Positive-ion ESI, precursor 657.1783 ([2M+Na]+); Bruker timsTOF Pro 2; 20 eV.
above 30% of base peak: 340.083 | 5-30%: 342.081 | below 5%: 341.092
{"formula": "C13H19NO6S", "rdbe": "5"}
